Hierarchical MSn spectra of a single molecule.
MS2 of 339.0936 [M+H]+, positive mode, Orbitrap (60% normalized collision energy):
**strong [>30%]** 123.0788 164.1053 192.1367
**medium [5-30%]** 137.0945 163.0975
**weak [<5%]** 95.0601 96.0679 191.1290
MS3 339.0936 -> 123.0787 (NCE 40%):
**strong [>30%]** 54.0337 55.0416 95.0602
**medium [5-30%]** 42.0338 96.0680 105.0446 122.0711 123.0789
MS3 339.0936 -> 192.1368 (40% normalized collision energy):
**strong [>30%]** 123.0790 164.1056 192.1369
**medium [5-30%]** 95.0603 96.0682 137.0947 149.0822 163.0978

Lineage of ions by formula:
C14H19N4O2S2+ -(C8H10NO2S2)-> C6H9N3+
C14H19N4O2S2+ -(C4H3O2S2)-> C10H16N4+
formula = C14H18N4O2S2
smiles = Cc1nc(N2CCCC2)nc(C)c1NS(=O)(=O)c1cccs1
